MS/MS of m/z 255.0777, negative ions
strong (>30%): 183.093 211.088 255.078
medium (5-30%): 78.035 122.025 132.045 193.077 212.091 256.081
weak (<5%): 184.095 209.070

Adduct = [M-H]-
Candidate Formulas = C14H12N2O3 (+0.7 ppm), C7H18ClN4O2P (-2.4 ppm), C12H17O4P (-5.7 ppm), C14H15ClF2 (+7.6 ppm), C6H17ClN6OS (-9.1 ppm); 26 CHNOPSFCl formulas within 10 ppm
Formula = C14H12N2O3
Smiles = c1ccc(C)c(NC(=O)c2ccncc2)c1C(=O)O
Instrument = Bruker timsTOF Pro 2
Collision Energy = 20 eV
Ccs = 156.0
